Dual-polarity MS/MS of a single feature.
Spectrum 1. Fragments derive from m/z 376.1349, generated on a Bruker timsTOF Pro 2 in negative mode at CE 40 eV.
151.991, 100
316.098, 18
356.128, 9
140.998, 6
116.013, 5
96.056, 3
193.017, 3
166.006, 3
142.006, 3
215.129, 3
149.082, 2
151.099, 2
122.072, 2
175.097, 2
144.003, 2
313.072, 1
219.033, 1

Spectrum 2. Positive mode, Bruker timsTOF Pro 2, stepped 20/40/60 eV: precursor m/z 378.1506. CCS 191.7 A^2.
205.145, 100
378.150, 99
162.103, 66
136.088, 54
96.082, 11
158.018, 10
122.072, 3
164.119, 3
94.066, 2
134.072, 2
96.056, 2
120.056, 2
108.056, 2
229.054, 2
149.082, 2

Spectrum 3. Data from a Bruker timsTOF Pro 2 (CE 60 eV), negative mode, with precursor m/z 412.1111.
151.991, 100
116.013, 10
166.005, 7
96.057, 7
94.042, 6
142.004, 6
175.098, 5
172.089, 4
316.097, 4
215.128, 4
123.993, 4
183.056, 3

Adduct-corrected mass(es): 377.1422 from 376.1349 as [M-H]-; 377.1433 from 378.1506 as [M+H]+; 377.1417 from 412.1111 as [M+Cl]-.
Molecular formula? C18H21ClFN5O
Dominant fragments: from the [M+Cl]- precursor, 175.098 C9H11N4-, 166.005 C8H5ClNO-, 151.991 C7H3ClNO-, 116.013 C7H2NO-, 96.057 C4H6N3-
Inferred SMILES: O=C(CN1CCCC(c2nncn2C2CC2)C1)Nc1cc(Cl)ccc1F
